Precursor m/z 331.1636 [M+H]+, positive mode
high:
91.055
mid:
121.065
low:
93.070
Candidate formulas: C16H21F3N2O2 (+2.5 ppm), C16H27ClN2OS (+9.3 ppm), C21H21F3 (-9.7 ppm); 47 CHNOPSFCl formulas within 10 ppm
Neutral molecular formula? C16H21F3N2O2
Product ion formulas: 121.065 C8H9O+, 91.055 C7H7+
What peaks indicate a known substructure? 91.055 = benzyl/tropylium
Putative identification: 1-(5-{[(2-methoxyphenyl)methyl]amino}-2-(trifluoromethyl)piperidin-1-yl)ethan-1-one
Tentative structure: COc1ccccc1CNC1CCC(C(F)(F)F)N(C(C)=O)C1
Instrument: Bruker timsTOF Pro 2
CE: 60 eV
CCS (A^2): 173.5
